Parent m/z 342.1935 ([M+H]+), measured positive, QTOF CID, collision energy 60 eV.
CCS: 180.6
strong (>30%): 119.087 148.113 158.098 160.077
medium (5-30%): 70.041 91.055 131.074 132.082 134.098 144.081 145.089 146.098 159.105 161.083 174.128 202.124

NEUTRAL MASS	341.1852
CANDIDATE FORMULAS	C10H25ClFN9O (+2.2 ppm), C18H23N5O2 (+3.1 ppm), C15H27ClF3N3 (+4.9 ppm), C15H33ClNO3P (-7.1 ppm), C13H21F2N9 (-7.5 ppm); 30 CHNOPSFCl formulas within 10 ppm
FORMULA	C18H23N5O2
SMILES	c1(C)cc(C)cc(C)c1N1CCC(NC(=O)CCn2cncn2)C1=O
